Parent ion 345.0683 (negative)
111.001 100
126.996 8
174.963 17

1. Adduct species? [M-H]-
2. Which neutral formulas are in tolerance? C14H19ClN2O4S (+0.5 ppm), C20H11FN2O3 (+0.6 ppm), C10H15ClN8O2S (+8.3 ppm); 114 CHNOPSFCl formulas within 10 ppm
3. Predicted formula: C14H19ClN2O4S
4. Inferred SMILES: C=CCC(C)NC(=O)C(CO)NS(=O)(=O)c1ccc(Cl)cc1
5. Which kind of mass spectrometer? Bruker timsTOF Pro 2
6. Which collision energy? 60 eV
7. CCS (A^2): 177.3
